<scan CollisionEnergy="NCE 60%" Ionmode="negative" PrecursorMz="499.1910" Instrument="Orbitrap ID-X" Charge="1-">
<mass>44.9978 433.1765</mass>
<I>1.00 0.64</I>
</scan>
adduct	[M+HCOO]-
candidate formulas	C17H31F5N2O4S (+0.7 ppm), C24H32ClFO5 (+1.2 ppm), C18H25ClF2N10 (+1.7 ppm), C17H34N4O6S2 (+1.8 ppm), C18H32F6N2S2 (+3.7 ppm); 106 CHNOPSFCl formulas within 5 ppm
formula	C24H32ClFO5
precursor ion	C25H33ClFO7-
name	halcinonide
smiles	CC1(C)OC2CC3C4CCC5=CC(=O)CCC5(C)C4(F)C(O)CC3(C)C2(C(=O)CCl)O1
